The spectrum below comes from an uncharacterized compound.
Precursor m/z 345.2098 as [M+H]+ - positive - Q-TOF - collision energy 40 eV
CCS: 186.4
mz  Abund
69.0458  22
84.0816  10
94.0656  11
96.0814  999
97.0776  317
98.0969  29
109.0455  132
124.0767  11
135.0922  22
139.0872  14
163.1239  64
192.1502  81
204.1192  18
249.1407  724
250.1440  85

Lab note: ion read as [M+H]+, so M = 345.2098 - 1.0073 = 344.2025 Da.
Taking C19H25FN4O from the 29 candidates at 10 ppm (+3.7 ppm error, RDBE 9).
How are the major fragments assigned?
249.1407 C14H18FN2O+, loss of C5H8N2
109.0455 C7H6F+, loss of C12H20N4O; fluorobenzyl
97.0776 C5H9N2+, loss of C14H17FN2O
96.0814 C6H10N+, loss of C13H16FN3O
Fragment-to-structure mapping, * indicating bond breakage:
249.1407 *C1CCCCN1CC(=O)NCc1ccc(F)cc1
109.0455 *Cc1ccc(F)cc1
97.0776 *c1nccn1CC
96.0814 *CN1CCCCC1*
These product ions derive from CCn1ccnc1C1CCCCN1CC(=O)NCc1ccc(F)cc1, molecular formula C19H25FN4O.
